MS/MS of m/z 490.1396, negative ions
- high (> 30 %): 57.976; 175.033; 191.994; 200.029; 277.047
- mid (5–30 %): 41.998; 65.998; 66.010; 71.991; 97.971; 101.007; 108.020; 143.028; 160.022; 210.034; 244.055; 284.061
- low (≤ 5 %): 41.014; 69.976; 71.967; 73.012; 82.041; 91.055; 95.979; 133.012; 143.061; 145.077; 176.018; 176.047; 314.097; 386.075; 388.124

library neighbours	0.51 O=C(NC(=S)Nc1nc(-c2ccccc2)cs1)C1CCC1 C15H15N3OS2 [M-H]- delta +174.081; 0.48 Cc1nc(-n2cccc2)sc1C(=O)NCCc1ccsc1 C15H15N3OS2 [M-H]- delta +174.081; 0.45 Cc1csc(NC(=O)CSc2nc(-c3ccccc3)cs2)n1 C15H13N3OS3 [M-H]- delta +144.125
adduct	[M-H]-
neutral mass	491.1450
candidate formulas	C13H28F2N9O3PS2 (+1.3 ppm), C12H24F6N7O5P (-2.4 ppm), C25H25N5O2S2 (+3.9 ppm), C23H24F6NO2P (+4.1 ppm), C22H21ClF3N7O (+4.2 ppm); 178 CHNOPSFCl formulas within 5 ppm
formula	C25H25N5O2S2
precursor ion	C25H24N5O2S2-
groups	amide; thioether; benzene ring; thiazole; pyrimidine
smiles	c1(NC(=O)C(CC)Sc2nc(=O)cc(N)n2CCc2ccccc2)nc(-c2ccccc2)cs1
instrument	Orbitrap ID-X, MSn scans merged into one pseudo-MS2
collision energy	stepped or merged NCE 15/20/40/60
